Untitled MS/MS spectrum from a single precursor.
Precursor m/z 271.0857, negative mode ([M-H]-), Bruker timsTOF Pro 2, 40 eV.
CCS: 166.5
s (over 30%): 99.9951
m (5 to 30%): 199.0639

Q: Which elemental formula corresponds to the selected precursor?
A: C12H16ClN2O3-
Q: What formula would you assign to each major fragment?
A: 199.0639 C9H12ClN2O-, 99.9951 C4H3ClN-
Q: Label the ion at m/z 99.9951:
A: C4H3ClN-
Q: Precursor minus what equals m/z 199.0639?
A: C3H4O2
Q: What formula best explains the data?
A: C12H17ClN2O3
Q: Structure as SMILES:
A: CC(C)C(NC(=O)c1cc(Cl)cn1CC)C(=O)O
Q: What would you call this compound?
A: (2R)-2-[(4-chloro-1-ethyl-1H-pyrrol-2-yl)formamido]-3-methylbutanoic acid
